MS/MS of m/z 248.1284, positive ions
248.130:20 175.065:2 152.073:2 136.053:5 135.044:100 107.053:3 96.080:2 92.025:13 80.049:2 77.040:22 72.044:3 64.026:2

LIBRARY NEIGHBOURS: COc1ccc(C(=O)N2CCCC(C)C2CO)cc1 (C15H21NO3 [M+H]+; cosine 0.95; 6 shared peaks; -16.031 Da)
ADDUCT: [M+H]+
NEUTRAL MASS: 247.1208
FORMULA: C14H17NO3
PRECURSOR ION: C14H18NO3+
SMILES: Cc1ccccc1CCC(=O)NC1(C(=O)O)CC1
NAME: 1-[3-(2-methylphenyl)propanamido]cyclopropane-1-carboxylic acid
INSTRUMENT: Bruker timsTOF Pro 2
COLLISION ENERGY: stepped 20/40/60 eV
CCS: 155.3
